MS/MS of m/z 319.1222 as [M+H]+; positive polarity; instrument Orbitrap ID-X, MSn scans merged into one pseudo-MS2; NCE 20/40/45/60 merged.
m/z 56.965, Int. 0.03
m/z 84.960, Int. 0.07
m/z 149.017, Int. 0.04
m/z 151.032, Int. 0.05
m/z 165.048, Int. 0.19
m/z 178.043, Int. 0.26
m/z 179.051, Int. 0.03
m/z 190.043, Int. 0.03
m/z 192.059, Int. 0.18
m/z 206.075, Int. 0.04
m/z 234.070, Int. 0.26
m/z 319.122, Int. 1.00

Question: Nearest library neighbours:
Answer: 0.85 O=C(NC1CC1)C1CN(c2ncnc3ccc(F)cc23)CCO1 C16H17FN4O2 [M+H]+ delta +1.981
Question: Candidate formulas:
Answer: C15H18N4O2S (-0.4 ppm), C14H20ClFN2O3 (+0.9 ppm), C10H19ClN8S (+2.3 ppm), C23H14N2 (-2.4 ppm), C9H21Cl2FN6O (+3.6 ppm); 29 CHNOPSFCl formulas within 5 ppm
Question: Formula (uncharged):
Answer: C15H18N4O2S
Question: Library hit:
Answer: N-cyclopropyl-4-{7-methylthieno[3,2-d]pyrimidin-4-yl}morpholine-2-carboxamide
Question: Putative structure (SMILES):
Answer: Cc1csc2c(N3CCOC(C(=O)NC4CC4)C3)ncnc12
